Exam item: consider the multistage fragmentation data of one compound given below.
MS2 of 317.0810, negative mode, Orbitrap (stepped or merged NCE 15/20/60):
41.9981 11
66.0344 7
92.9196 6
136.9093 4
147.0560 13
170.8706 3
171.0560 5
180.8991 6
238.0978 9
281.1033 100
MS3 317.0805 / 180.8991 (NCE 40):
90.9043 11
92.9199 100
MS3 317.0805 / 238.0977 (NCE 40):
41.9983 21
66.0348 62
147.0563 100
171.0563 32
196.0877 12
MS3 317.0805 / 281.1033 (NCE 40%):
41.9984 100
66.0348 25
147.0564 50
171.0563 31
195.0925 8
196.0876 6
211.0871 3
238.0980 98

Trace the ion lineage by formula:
C15H14ClN4O2-, minus CH2ClNO gives C14H12N3O-
C15H14ClN4O2-, minus ClH gives C15H13N4O2-
Adduct: [M+Cl]-
Formula: C15H14N4O2
Class: Indoles and derivatives / Indolines
Smiles: CC(=C1C(=O)Nc2ccc(NC(N)=O)cc21)c1ccc[nH]1
